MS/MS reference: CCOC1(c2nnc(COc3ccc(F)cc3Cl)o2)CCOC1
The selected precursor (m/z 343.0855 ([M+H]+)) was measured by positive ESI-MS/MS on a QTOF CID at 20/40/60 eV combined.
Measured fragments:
strong (>30%): 124.064 [C6H8N2O+] 152.059 297.044 [C13H11ClFN2O3+]
medium (5-30%): 69.034 [C4H5O+] 87.044 [C4H7O2+] 95.061 [C5H7N2+] 97.029 [C5H5O2+] 115.076 [C6H11O2+] 120.025 121.032 123.056 128.990 [C6H3ClF+] 151.050 [C7H7N2O2+] 156.002 159.001 [C7H5ClFO+] 183.996 269.049 [C12H11ClFN2O2+]
Collision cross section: 173.8
